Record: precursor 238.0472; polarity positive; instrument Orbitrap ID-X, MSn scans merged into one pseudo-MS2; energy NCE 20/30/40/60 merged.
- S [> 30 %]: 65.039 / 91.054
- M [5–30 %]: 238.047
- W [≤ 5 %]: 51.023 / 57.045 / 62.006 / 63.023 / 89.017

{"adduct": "[M+H]+", "neutral_mass": "237.0394", "formula": "C10H11N3S2", "smiles": "CNc1nnc(SCc2ccccc2)s1"}
